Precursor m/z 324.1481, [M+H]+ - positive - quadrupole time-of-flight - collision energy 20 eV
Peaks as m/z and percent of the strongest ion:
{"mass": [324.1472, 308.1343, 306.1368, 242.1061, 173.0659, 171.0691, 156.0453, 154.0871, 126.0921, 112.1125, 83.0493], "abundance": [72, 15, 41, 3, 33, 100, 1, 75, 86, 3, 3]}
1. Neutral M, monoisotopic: 323.1401
2. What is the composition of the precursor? C16H23ClN3O2+
3. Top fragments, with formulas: 306.1368 C16H21ClN3O+, 242.1061 C11H17ClN3O+, 171.0691 C8H12ClN2+, 154.0871 C8H12NO2+, 126.0921 C7H12NO+
4. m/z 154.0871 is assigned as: C8H12NO2+
5. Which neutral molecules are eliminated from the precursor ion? H2O (water) to 306.1368
6. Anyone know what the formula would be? C16H22ClN3O2
7. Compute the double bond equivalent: 7
8. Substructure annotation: amide; aniline nitrogen; benzene ring; aryl chloride
9. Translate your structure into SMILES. C1CCC1C(=O)NC(C)C(=O)Nc1cc(Cl)ccc1N(C)C
10. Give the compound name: N-[5-chloro-2-(dimethylamino)phenyl]-2-(cyclobutylformamido)propanamide
